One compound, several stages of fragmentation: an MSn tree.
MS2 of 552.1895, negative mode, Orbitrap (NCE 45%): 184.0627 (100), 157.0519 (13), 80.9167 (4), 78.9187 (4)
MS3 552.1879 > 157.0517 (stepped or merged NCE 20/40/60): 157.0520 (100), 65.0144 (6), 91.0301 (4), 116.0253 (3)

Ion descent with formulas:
C26H22F4N9O- -(C18H17F4N5O)-> C8H5N4-
So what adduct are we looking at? [M-H]-
What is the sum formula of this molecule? C26H23F4N9O
State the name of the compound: Itacitinib
Proposed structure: N#CCC1(n2cc(-c3ncnc4[nH]ccc34)cn2)CN(C2CCN(C(=O)c3ccnc(C(F)(F)F)c3F)CC2)C1
